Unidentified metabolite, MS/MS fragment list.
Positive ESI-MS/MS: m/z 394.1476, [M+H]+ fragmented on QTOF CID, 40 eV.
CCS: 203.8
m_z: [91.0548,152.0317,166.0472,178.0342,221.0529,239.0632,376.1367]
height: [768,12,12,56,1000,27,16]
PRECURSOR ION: C21H18F2N5O+
FORMULA: C21H17F2N5O
GROUPS: amide, benzene ring, pyrazole, aryl fluoride
SMILES: Cc1cc(C(=O)Nc2cnn(Cc3ccccc3)c2)nn1-c1ccc(F)cc1F
